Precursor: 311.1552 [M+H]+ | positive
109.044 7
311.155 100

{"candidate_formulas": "C11H20F6N2O (-0.2 ppm), C19H19FN2O (-0.7 ppm), C13H27ClN2O2S (-0.8 ppm), C21H23Cl (-2.9 ppm), C10H22N4O7 (-3.0 ppm); 15 CHNOPSFCl formulas within 5 ppm", "formula": "C19H19FN2O", "smiles": "C1(c2nc3ccccc3o2)CCCN(Cc2ccccc2F)C1", "instrument": "Orbitrap ID-X", "collision_energy": "20% (normalized)"}
